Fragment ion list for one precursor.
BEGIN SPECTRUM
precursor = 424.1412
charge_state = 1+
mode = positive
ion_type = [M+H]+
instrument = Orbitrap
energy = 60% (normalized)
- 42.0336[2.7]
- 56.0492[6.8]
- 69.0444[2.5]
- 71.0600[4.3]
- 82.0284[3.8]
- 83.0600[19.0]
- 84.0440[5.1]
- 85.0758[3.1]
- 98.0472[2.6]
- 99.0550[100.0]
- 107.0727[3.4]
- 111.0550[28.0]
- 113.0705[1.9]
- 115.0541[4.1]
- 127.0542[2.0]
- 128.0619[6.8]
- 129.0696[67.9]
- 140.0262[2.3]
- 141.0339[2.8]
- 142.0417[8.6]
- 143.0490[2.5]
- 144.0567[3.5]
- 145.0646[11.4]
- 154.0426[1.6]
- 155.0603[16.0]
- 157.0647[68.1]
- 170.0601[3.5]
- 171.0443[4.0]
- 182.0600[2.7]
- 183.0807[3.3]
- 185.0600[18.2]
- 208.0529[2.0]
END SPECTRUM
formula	C23H22ClN3O3
smiles	CC(CC(=O)Nc1cccc(Cl)c1C)=NNC(=O)COc1ccc2ccccc2c1
